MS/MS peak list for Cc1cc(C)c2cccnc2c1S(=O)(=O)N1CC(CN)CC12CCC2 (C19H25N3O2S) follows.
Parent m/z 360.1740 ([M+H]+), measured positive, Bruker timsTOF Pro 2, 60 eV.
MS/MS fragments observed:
- 94.0655 [18%] (C6H8N+)
- 141.0581 [43%] (C10H7N+)
- 144.0815 [12%] (C10H10N+)
- 154.0658 [25%] (C11H8N+)
- 155.0740 [16%] (C11H9N+)
- 156.0816 [100%] (C11H10N+)
- 172.0767 [24%]
